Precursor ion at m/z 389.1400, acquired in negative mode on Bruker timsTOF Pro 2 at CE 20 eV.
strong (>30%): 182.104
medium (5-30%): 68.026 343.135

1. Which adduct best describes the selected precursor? [M+HCOO]-
2. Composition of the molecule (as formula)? C16H20N6OS
3. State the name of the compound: N-[2-(1,3-benzothiazol-2-yl)ethyl]-2-{methyl[2-(4H-1,2,4-triazol-4-yl)ethyl]amino}acetamide
4. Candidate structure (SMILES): CN(CCn1cnnc1)CC(=O)NCCc1nc2ccccc2s1
